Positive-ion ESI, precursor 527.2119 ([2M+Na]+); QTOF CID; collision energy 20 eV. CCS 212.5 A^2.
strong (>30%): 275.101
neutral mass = 252.1110
formula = C12H16N2O4
